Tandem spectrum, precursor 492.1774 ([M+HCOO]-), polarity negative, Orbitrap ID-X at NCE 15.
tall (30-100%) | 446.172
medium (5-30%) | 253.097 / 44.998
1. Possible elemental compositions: C15H23F2N9O5 (+0.4 ppm), C25H25N3O5 (-0.5 ppm), C15H26FN9O4S (-4.6 ppm); 90 CHNOPSFCl formulas within 5 ppm
2. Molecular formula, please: C25H25N3O5
3. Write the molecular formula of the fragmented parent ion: C26H26N3O7-
4. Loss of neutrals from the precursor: CH2O2 (formic acid from the adduct) to 446.172
5. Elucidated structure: CCN1C(=O)c2cc(NC(=O)NCc3ccc(OC)c(OC)c3)ccc2Oc2ccccc21
